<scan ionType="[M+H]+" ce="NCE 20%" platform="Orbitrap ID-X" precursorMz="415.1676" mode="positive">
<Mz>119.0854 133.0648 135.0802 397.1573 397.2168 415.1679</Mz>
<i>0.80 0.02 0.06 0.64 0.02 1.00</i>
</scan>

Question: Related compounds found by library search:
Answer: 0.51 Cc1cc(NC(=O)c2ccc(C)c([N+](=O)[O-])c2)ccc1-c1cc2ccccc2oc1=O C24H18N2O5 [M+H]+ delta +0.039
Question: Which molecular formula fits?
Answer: C19H28Cl2N4O2
Question: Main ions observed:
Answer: 397.1573 C19H27Cl2N4O+
Question: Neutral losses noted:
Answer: H2O (water) to 397.1573
Question: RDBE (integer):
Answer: 7
Question: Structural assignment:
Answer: Cn1c(CCCCCCC(=O)NO)nc2cc(N(CCCl)CCCl)ccc21
Question: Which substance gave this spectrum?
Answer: Tinostamustine
